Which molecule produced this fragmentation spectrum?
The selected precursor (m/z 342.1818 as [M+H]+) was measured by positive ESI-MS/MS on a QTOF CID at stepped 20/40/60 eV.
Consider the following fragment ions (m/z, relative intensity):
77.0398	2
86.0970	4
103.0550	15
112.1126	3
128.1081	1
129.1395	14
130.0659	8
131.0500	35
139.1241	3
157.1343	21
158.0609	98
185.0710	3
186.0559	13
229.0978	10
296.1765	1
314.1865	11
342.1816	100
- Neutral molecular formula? C19H23N3O3
- What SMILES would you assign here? C(C(=O)N1CCNC(=O)C1CC(C)C)c1cc2ccccc2c(=O)[nH]1
